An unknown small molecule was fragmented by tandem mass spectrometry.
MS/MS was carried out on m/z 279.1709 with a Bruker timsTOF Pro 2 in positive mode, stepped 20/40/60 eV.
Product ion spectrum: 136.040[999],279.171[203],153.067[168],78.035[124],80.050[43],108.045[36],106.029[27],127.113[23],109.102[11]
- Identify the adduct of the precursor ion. [M+H]+
- Which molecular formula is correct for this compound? C15H22N2O3
- What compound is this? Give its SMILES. CCC(NC(=O)c1cccnc1OC)C1CCOCC1
